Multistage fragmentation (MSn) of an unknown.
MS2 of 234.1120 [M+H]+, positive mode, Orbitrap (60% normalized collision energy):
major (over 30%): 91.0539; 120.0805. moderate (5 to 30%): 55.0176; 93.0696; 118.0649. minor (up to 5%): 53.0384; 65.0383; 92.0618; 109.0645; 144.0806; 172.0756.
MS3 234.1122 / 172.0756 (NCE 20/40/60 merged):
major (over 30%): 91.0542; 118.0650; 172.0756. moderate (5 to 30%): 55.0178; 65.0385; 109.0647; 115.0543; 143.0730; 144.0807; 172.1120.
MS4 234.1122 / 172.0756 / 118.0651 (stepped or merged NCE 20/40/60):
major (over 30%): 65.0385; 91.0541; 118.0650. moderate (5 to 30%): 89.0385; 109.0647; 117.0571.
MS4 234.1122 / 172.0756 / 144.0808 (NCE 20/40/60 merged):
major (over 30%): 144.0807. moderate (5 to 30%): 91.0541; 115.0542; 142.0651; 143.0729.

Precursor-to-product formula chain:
C13H16NO3+, minus C2H6O2 gives C11H10NO+, minus C3H2O gives C8H8N+
C13H16NO3+, minus C2H6O2 gives C11H10NO+, minus CO gives C10H10N+
Empirical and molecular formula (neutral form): C13H15NO3. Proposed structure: Cc1ccccc1N1CC(C(=O)O)CCC1=O.
